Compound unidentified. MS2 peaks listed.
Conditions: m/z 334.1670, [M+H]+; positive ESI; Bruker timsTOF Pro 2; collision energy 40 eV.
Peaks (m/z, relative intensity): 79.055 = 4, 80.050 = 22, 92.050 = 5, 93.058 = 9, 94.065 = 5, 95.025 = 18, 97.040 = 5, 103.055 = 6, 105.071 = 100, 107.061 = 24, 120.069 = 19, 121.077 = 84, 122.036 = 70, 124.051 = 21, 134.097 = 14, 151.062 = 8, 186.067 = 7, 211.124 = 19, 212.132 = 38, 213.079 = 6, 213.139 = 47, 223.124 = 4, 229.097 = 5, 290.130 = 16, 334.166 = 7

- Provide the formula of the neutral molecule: C19H19N5O
- Please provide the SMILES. Nc1ncncc1C(=O)N(CCc1ccccc1)Cc1ccncc1
- Name: 4-amino-N-(2-phenylethyl)-N-[(pyridin-4-yl)methyl]pyrimidine-5-carboxamide
